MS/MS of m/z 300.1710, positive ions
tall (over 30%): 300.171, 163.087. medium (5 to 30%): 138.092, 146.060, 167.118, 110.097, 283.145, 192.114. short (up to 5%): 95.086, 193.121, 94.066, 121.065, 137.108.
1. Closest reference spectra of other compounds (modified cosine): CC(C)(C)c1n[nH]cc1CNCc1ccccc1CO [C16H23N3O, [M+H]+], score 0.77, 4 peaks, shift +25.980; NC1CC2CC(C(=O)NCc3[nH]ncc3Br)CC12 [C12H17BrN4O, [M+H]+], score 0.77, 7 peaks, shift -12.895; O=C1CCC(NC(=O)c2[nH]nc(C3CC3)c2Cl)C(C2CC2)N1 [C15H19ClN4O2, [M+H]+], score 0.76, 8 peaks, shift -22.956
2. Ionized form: [M+H]+
3. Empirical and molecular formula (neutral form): C17H21N3O2
4. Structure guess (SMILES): Cc1ccccc1OCc1noc(C2CC3CCC2NC3)n1
5. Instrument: Bruker timsTOF Pro 2
6. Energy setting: 20 eV
7. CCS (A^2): 166.0
